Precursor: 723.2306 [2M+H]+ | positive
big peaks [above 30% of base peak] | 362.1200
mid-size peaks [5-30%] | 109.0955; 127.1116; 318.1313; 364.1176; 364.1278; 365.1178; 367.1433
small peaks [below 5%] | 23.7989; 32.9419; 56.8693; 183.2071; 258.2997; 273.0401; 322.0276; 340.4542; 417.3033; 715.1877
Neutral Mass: 361.1115
Formula: C16H24ClNO4S
Fragments: 127.1116 C8H15O+
Groups: methoxy, sulfonamide, benzene ring, aryl chloride
Smiles: COc1cc(C)c(S(=O)(=O)NC2CCOC(C(C)C)C2)cc1Cl
Instrument: Bruker timsTOF Pro 2
Collision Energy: 20 eV
Ccs: 243.1
